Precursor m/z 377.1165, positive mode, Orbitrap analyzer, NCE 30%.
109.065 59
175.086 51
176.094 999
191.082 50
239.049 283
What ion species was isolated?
[M+H]+
Anyone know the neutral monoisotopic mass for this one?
376.1093
What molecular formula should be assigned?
C18H20N2O5S
Which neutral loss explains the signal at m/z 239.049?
C8H10O2
Ring/double-bond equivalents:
10
Give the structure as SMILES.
COc1ccc(OC)c(S(=O)(=O)Nc2cccc(N3CCCC3=O)c2)c1
